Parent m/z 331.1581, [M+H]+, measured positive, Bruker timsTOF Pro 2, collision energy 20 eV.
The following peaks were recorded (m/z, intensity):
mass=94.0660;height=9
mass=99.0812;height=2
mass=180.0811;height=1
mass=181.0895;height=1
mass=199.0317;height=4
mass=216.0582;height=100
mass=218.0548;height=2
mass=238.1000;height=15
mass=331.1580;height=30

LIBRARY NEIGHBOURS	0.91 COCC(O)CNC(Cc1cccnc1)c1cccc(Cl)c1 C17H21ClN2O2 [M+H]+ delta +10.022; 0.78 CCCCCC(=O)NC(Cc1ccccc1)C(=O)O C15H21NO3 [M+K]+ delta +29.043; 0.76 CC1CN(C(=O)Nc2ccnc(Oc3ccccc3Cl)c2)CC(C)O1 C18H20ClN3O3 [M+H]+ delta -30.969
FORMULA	C19H23ClN2O
SMILES	c1(Cl)cccc(C(Cc2cccnc2)NCC2CCOCC2)c1
